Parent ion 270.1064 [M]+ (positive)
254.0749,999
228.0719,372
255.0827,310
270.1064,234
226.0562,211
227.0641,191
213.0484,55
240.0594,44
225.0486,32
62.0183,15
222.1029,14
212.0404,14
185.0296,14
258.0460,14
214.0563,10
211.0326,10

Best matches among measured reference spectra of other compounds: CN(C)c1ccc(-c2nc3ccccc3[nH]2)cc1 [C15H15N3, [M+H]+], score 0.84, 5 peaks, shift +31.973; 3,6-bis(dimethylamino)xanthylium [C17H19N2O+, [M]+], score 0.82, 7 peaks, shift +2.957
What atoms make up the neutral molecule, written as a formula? C15H16N3S+
List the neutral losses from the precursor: CH3 (a methyl radical) to 255.0827
Which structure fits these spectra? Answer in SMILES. CNc1ccc2nc3ccc(=[N+](C)C)cc-3sc2c1
Which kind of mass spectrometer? Orbitrap ID-X
CE: 60% (normalized)
